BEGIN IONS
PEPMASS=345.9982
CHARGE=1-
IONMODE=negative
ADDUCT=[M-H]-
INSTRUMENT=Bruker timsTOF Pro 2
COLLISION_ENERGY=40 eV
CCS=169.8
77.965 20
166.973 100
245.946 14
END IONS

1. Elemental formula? C13H14ClNO4S2
2. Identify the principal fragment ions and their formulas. 245.946 C8H5ClNO2S2-, 166.973 C8H4ClS-, 77.965 NO2S-
3. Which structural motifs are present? carboxylic acid; sulfonamide; benzene ring; thiophene; aryl chloride
4. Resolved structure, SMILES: CCCC(NS(=O)(=O)c1sc2ccccc2c1Cl)C(=O)O
5. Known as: 2-(3-chloro-1-benzothiophene-2-sulfonamido)pentanoic acid
